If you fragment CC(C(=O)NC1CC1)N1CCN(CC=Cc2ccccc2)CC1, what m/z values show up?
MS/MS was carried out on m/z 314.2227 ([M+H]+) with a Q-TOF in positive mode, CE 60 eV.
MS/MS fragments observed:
strong (>30%): 91.054 [C7H7+] 115.054 [C9H7+] 117.070 [C9H9+]
medium (5-30%): 82.065 [C5H8N+]
weak (<5%): 67.041 [C4H5N+] 83.061 [C4H7N2+] 84.069 [C4H8N2+] 113.107 [C6H13N2+] 114.092 [C6H12NO+]
